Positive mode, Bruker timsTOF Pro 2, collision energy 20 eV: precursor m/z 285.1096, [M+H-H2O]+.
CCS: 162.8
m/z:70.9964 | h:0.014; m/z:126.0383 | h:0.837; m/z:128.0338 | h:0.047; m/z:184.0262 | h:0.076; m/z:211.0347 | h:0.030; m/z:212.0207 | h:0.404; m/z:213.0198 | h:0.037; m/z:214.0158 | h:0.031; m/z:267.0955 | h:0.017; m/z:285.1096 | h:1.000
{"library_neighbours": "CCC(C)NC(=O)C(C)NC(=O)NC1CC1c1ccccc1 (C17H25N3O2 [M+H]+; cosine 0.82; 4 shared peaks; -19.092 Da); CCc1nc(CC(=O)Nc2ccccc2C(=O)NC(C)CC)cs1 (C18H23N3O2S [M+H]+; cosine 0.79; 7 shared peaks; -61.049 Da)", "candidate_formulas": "C13H22N2O2S2 (+2.0 ppm), C11H19N4O4P (-5.0 ppm), C13H17ClF2N4 (+6.3 ppm); 45 CHNOPSFCl formulas within 10 ppm", "formula": "C13H22N2O2S2", "rdbe": "4", "smiles": "O=C(NCC(C)C)C(C)S(=O)Cc1csc(CC)n1"}
